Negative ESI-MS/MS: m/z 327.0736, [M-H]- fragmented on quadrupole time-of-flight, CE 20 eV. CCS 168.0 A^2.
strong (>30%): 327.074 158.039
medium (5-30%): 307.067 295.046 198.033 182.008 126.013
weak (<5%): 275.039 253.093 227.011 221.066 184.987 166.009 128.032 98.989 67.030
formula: C13H14F2N4O2S
smiles: c1(F)ccc(F)c(NC(=O)CSc2nncn2CCOC)c1
name: N-(2,5-difluorophenyl)-2-{[4-(2-methoxyethyl)-4H-1,2,4-triazol-3-yl]sulfanyl}acetamide
